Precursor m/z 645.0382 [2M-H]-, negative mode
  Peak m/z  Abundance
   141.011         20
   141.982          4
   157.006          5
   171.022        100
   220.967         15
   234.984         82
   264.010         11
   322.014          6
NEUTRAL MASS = 323.0230
FORMULA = C11H14ClNO6S
FRAGMENTS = 264.010 C9H11ClNO4S-, 171.022 C8H8ClO2-, 157.006 C7H6ClO2-, 141.011 C7H6ClO-
GROUPS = carboxylic acid; methoxy; sulfonamide; benzene ring; aryl chloride
SMILES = COc1cc(OC)c(S(=O)(=O)N(C)CC(=O)O)cc1Cl
INSTRUMENT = Bruker timsTOF Pro 2
COLLISION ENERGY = 60 eV
CCS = 238.2
